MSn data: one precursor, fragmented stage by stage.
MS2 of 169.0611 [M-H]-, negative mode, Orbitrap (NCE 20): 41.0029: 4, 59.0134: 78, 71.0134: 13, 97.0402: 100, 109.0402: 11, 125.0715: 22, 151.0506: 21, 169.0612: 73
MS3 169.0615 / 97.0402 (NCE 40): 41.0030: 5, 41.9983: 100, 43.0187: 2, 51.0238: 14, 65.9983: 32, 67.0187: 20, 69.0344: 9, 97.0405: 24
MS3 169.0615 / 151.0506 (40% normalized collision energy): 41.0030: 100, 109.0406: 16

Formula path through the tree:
C7H9N2O3-, minus C3H4O2 gives C4H5N2O-
C7H9N2O3-, minus H2O gives C7H7N2O2-
Formula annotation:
C7H10N2O3
Best-matching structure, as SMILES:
CC1=NNC(=O)C1CCC(=O)O
